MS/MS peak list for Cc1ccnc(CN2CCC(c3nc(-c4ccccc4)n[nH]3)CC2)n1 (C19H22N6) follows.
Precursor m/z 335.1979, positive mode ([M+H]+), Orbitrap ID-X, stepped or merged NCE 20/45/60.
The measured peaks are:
70.0651/11 [C4H8N+],
94.0651/4 [C6H8N+],
95.0604/6 [C5H7N2+],
96.0808/23 [C6H10N+],
105.0696/5,
188.0931/7,
188.1184/23 [C11H14N3+],
198.1027/32 [C12H12N3+],
212.1186/8 [C13H14N3+],
241.1452/26 [C14H17N4+],
333.1827/8,
335.1978/100 [C19H23N6+]
